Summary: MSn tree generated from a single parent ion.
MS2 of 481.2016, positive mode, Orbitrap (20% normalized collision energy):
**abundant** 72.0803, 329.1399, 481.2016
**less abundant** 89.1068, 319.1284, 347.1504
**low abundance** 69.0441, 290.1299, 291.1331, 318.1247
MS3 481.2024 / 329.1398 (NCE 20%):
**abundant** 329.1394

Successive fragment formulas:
C24H29N6O3S+, minus C4H12N2O2S gives C20H17N4O+
ADDUCT: [M+H]+
FORMULA: C24H28N6O3S
SMILES: Cc1cc2cc(Oc3ccnc(Nc4cccc(CS(=O)(=O)NCCN(C)C)c4)n3)ccc2[nH]1
NAME: Sulfatinib
